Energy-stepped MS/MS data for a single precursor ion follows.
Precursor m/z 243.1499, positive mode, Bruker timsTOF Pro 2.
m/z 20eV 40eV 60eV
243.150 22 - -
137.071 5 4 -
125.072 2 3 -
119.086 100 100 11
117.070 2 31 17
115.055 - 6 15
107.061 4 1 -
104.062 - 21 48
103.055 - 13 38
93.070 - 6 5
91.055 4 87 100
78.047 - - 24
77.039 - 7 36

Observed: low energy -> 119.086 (C9H11+) base peak; high energy -> 91.055 (C7H7+) base peak.
Adduct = [M+H]+
Fragments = 119.086 C9H11+; 117.070 C9H9+; 115.055 C9H7+; 104.062 C8H8+; 103.055 C8H7+; 91.055 C7H7+; 78.047 C6H6+; 77.039 C6H5+
Formula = C15H18N2O
Smiles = CCc1ccc(CNc2ccc(CO)cn2)cc1
